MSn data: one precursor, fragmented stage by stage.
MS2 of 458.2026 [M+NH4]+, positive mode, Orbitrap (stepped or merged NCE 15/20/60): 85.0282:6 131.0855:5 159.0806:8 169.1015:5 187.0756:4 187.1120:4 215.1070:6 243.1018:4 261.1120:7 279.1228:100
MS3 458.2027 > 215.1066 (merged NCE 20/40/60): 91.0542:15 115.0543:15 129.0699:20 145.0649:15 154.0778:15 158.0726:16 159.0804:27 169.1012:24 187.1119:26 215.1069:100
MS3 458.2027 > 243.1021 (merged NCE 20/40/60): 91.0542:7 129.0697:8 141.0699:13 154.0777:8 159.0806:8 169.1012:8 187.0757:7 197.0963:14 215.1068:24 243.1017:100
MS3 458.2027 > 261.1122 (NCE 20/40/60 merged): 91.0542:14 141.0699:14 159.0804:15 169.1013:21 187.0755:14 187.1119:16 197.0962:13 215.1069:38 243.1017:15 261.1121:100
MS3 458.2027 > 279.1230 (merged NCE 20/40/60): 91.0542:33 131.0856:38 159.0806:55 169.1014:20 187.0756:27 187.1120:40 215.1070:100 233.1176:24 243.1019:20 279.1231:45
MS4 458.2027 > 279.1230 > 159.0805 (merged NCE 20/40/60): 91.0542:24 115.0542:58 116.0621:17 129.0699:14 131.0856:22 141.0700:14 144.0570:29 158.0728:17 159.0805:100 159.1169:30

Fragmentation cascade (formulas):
C21H32NO10+ -(C7H17NO8)-> C14H15O2+
C21H32NO10+ -(C6H17NO7)-> C15H15O3+
C21H32NO10+ -(C6H15NO6)-> C15H17O4+
C21H32NO10+ -(C6H13NO5)-> C15H19O5+ -(C4H8O4)-> C11H11O+
formula	C21H28O10
smiles	CC1=C2C(=O)C=C(COC3OC(CO)C(O)C(O)C3O)C2C2OC(=O)C(C)C2C(O)C1
name	Cichorioside B
